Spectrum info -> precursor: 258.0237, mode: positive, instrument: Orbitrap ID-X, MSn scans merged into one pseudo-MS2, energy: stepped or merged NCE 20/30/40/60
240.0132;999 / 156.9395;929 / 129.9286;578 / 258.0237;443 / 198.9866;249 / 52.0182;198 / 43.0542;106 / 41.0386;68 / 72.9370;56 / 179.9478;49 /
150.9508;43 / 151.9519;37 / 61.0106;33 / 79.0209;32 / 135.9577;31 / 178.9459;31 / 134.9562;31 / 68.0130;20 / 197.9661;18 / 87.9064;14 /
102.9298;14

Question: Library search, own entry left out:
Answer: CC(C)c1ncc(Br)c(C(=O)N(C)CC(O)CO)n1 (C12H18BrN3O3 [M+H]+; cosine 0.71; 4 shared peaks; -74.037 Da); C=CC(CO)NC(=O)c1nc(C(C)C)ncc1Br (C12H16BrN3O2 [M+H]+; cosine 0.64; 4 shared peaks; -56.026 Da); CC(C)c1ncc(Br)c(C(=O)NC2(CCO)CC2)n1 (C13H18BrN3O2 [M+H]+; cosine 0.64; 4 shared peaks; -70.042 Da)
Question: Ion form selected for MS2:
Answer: [M+H]+
Question: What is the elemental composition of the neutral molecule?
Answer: C9H12BrN3O
Question: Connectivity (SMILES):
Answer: CNC(=O)c1nc(C(C)C)ncc1Br
